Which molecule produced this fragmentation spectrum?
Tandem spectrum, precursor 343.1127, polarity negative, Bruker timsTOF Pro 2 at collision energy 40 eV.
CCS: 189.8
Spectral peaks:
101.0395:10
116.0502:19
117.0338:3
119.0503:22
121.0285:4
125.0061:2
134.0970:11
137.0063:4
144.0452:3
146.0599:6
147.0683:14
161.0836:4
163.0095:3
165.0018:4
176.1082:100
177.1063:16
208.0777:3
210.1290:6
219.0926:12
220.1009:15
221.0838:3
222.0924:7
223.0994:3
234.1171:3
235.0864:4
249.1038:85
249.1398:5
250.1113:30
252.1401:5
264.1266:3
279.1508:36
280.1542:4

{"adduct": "[M-H]-", "neutral_mass": "344.1195", "precursor_ion": "C18H19N2O3S-", "fragments": "279.1508 C18H19N2O-, 250.1113 C16H14N2O-, 249.1038 C16H13N2O-, 219.0926 C15H11N2-, 176.1082 C11H14NO-, 147.0683 C9H9NO-, 119.0503 C8H7O-, 116.0502 C8H6N-", "neutral_losses": "O2S (sulfur dioxide) to 279.1508", "formula": "C18H20N2O3S", "rdbe": "10", "groups": "amide, aniline nitrogen, benzene ring", "smiles": "CCN(C)c1ccc(C(=O)NC2CS(=O)(=O)c3ccccc32)cc1", "name": "N-(1,1-dioxo-2,3-dihydro-1lambda6-benzothiophen-3-yl)-4-[ethyl(methyl)amino]benzamide"}
